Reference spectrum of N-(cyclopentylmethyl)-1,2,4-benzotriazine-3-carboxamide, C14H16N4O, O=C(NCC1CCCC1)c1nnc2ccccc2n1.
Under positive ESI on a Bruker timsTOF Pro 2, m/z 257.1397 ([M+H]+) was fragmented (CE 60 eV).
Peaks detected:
(74.015,139) (75.023,439) (76.020,226) (77.039,29) (78.034,49) (90.034,20) (102.034,999) (105.046,71) (130.040,97) (132.056,43)
CCS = 160.8
